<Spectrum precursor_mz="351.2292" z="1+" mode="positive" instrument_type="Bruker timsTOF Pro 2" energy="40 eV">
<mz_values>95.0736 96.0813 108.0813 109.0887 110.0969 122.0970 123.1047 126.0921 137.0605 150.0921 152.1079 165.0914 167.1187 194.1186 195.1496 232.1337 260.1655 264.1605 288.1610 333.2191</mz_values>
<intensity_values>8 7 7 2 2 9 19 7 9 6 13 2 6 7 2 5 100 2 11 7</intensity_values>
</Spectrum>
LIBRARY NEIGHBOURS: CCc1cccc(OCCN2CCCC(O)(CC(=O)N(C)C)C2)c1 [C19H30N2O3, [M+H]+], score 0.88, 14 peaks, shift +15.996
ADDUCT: [M+H]+
CANDIDATE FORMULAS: C22H29F3 (-0.6 ppm), C19H30N2O4 (+3.9 ppm), C19H33ClF2O (+8.9 ppm); 26 CHNOPSFCl formulas within 10 ppm
FORMULA: C19H30N2O4
GROUPS: amide; alcohol; tertiary amine; benzene ring; piperidine
SMILES: CCOc1ccccc1OCCN1CCCC(O)(CC(=O)N(C)C)C1
